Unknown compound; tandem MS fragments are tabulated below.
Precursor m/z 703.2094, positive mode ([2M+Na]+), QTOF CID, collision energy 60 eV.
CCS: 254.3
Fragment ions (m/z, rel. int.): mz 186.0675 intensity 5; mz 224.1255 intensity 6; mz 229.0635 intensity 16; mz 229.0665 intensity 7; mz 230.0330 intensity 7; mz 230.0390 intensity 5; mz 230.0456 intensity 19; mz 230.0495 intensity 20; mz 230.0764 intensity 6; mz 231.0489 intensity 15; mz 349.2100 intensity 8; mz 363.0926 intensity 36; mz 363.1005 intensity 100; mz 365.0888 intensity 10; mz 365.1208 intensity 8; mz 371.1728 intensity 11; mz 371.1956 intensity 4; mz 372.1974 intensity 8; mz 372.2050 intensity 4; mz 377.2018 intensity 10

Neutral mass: 340.1093
Give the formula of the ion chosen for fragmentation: C30H40N4NaO10S2+
Assign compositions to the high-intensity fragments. 229.0635 C9H13N2O3S+
Propose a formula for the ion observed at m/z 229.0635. C9H13N2O3S+
Based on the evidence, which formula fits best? C15H20N2O5S
Hydrogen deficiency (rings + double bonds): 7
Functional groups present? carboxylic acid, amide, sulfonamide, benzene ring, piperidine
Tentative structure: CS(=O)(=O)N1CCCC(C(=O)NC(C(=O)O)c2ccccc2)C1
